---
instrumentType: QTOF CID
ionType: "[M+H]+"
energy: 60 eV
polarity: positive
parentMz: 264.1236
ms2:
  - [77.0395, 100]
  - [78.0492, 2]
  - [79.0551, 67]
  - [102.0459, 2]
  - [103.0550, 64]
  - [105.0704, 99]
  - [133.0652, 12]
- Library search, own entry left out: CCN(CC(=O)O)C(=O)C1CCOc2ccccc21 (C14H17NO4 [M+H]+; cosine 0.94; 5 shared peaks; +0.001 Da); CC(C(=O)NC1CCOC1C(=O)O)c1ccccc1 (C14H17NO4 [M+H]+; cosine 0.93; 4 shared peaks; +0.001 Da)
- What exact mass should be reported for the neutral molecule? 263.1158
- Top-ranked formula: C14H17NO4
- Note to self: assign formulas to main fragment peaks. 133.0652 C9H9O+; 105.0704 C8H9+; 103.0550 C8H7+; 77.0395 C6H5+
- Calculate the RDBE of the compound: 7
- Candidate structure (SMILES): Cc1ccc(C(=O)NC2CCOC2C(=O)O)cc1C
